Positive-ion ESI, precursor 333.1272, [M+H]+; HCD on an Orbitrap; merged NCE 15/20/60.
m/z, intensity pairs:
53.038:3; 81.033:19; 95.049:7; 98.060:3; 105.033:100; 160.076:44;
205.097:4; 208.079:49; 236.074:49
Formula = C17H20N2O3S
Smiles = CSCCC(NC(=O)c1ccccc1)C(=O)NCc1ccco1
Name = N-[1-{[(2-furylmethyl)amino]carbonyl}-3-(methylsulfanyl)propyl]benzamide
